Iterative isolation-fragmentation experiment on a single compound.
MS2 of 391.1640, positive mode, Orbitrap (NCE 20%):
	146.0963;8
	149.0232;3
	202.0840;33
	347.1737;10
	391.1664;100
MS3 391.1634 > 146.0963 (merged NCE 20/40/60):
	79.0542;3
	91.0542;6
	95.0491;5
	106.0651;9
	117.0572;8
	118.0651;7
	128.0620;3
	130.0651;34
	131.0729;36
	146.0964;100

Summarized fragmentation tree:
C21H22F3N2O2+ -(C11H10F3NO2)-> C10H12N+
1. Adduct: [M+H]+
2. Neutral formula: C21H21F3N2O2
3. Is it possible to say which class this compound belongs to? Organoheterocyclic compounds / Benzoxazines
4. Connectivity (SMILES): O=C1Nc2ccccc2C2(CCN(CCc3ccc(C(F)(F)F)cc3)CC2)O1
